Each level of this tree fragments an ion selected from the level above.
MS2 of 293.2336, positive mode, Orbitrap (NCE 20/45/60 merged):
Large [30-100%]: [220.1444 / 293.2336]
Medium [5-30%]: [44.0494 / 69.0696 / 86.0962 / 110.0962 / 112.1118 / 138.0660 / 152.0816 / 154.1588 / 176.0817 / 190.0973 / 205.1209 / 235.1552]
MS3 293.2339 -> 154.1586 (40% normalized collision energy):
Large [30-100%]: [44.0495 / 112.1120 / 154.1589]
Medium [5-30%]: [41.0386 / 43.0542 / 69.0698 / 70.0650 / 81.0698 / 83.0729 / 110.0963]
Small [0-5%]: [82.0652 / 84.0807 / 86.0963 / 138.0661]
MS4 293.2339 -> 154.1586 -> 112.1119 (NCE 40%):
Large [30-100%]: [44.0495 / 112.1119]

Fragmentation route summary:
C16H29N4O+ -(C6H9N3O)-> C10H20N+ -(C3H6)-> C7H14N+
{"adduct": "[M+H]+", "formula": "C16H28N4O", "smiles": "C1CC(CN(C)C(C)C)CCN1c1ncnc(C)c1OC"}
